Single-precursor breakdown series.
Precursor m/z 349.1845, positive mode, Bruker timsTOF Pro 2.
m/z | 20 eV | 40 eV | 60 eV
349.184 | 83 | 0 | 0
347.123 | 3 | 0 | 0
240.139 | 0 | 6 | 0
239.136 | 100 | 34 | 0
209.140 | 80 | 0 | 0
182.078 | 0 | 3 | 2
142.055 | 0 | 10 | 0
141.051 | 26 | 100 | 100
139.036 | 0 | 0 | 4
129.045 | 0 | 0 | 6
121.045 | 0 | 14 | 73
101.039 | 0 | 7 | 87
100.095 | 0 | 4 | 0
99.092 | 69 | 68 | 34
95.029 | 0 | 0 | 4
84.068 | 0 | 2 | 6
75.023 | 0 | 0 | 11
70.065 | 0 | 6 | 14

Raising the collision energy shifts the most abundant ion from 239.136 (C13H17F2N2+) to 141.051 (C8H7F2+).
Question: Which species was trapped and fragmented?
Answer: [M+H]+
Question: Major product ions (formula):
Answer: 239.136 C13H17F2N2+, 209.140 C10H17N4O+, 141.051 C8H7F2+, 121.045 C8H6F+, 101.039 C8H5+, 99.092 C5H11N2+, 75.023 C6H3+, 70.065 C4H8N+
Question: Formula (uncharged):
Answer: C18H22F2N4O
Question: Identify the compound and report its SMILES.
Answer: CC(c1ccc(F)cc1F)N1CCN(Cc2nnc(C3CC3)o2)CC1
